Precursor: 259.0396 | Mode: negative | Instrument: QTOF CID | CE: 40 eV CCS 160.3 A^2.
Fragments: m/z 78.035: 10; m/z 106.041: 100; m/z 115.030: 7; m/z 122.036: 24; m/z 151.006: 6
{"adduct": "[M-H]-", "neutral_mass": "260.0465", "fragments": "151.006 C7H4ClN2-, 115.030 C7H3N2-", "formula": "C12H9ClN4O", "groups": "benzene ring, pyrazole, aryl chloride", "smiles": "Cc1cc(-c2nc(-c3cccc(Cl)c3)no2)[nH]n1", "name": "3-(3-chlorophenyl)-5-(3-methyl-1H-pyrazol-5-yl)-1,2,4-oxadiazole"}
